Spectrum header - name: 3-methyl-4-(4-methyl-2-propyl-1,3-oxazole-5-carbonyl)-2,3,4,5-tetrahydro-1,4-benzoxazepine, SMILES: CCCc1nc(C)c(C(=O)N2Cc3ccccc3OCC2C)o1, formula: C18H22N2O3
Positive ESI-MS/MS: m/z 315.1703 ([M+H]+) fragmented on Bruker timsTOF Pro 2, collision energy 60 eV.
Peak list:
Dominant (> 30 %): 77.040 [C6H5+], 79.055 [C6H7+], 84.046 [C4H6NO+], 91.055 [C7H7+], 96.082 [C6H10N+], 97.053 [C5H7NO+], 107.050 [C7H7O+], 126.092 [C7H12NO+]
Intermediate (5–30 %): 70.066 [C4H8N+], 82.030 [C4H4NO+], 105.071 [C8H9+], 115.055 [C9H7+], 119.087 [C9H11+], 124.076 [C7H10NO+], 144.082 [C10H10N+], 145.066 [C10H9O+]
